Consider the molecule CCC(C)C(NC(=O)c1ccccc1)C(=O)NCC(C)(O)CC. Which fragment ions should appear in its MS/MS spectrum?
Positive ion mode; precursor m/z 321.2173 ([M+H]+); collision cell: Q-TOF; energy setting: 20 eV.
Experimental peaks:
>30% | 218.118 [C13H16NO2+] 190.123 [C12H16NO+]
5-30% | 303.207 [C18H27N2O2+] 105.034 [C7H5O+] 104.107 [C5H14NO+] 86.097 [C5H12N+]
CCS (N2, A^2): 180.2
